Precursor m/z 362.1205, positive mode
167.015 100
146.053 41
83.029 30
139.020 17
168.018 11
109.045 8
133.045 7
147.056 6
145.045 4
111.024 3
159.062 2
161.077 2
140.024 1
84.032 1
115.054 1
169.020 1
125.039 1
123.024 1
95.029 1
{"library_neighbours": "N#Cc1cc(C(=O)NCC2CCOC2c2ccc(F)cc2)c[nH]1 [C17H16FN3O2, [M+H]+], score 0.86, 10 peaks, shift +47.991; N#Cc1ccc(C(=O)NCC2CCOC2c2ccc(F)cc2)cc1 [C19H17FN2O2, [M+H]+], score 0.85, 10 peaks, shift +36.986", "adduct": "[M+H]+", "formula": "C19H17F2NO4", "fragments": "146.053 C10H7F+, 139.020 C7H4FO2+, 109.045 C7H6F+", "smiles": "O=C(O)c1ccc(C(=O)NCC2CCOC2c2ccc(F)cc2)c(F)c1", "name": "rac-3-fluoro-4-({[(2R,3S)-2-(4-fluorophenyl)oxolan-3-yl]methyl}carbamoyl)benzoic acid", "instrument": "Bruker timsTOF Pro 2", "collision_energy": "60 eV", "ccs": "185.4"}
